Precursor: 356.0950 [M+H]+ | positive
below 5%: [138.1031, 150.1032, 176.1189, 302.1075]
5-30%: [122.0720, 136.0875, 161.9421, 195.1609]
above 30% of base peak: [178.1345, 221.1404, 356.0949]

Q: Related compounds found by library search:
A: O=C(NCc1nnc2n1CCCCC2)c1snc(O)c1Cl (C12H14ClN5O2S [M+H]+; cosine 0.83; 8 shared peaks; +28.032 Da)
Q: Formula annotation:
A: C14H18ClN5O2S
Q: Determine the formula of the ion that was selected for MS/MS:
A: C14H19ClN5O2S+
Q: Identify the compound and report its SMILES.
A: O=C(NCCCc1nnc2n1CCCCC2)c1snc(O)c1Cl
Q: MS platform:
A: Bruker timsTOF Pro 2
Q: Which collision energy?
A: 40 eV
Q: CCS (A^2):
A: 185.5
